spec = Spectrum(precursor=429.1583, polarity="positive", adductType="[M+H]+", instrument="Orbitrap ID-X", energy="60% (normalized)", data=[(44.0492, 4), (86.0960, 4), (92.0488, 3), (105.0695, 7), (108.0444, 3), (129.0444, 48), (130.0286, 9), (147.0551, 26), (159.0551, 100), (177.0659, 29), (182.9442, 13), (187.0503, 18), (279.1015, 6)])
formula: C21H24N4O4S
smiles: c12ccccc1c(=O)n(CC(=O)Nc1ccc(S(=O)(=O)N(C)CCCC)cc1)cn2
